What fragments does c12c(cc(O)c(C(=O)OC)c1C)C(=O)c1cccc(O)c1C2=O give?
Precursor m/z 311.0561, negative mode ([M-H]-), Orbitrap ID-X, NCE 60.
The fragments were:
strong (>30%): 223.0393 224.0471
medium (5-30%): 195.0445 225.0549 237.0549 251.0340 253.0496 255.0288 279.0287 283.0601
weak (<5%): 75.0085 211.0395
